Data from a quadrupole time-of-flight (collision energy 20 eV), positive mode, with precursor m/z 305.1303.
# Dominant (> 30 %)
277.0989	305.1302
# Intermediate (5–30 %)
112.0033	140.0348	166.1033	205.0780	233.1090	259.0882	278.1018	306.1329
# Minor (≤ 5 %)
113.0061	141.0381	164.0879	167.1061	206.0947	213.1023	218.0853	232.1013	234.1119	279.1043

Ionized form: [M+H]+
What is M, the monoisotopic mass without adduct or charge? 304.1223
Candidate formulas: C18H21ClO2 (+0.1 ppm), C16H17FN2O3 (+2.3 ppm), C9H22F2N4OS2 (+8.9 ppm); 43 CHNOPSFCl formulas within 10 ppm
Molecular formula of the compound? C16H17FN2O3
Neutral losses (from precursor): C2H4 (ethylene) to 277.0989; C2H6O (ethanol) to 259.0882
Compound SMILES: CCOc1nc(C(=O)N2CCCc3ccc(F)c(C)c32)co1
